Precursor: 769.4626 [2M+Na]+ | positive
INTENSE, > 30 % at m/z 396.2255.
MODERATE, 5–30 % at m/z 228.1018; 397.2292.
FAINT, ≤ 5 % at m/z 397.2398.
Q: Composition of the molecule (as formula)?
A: C21H31N3O3
Q: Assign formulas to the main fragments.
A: 396.2255 C21H31N3NaO3+; 228.1018 C14H14NO2+
Q: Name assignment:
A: 2-(2,3-dihydro-1,4-benzodioxin-5-yl)-N-[2-(4-methylpiperidin-1-yl)ethyl]pyrrolidine-1-carboxamide
Q: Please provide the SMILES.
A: CC1CCN(CCNC(=O)N2CCCC2c2cccc3c2OCCO3)CC1
Q: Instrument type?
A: Bruker timsTOF Pro 2
Q: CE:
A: 20/40/60 eV combined
Q: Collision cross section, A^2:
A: 276.9
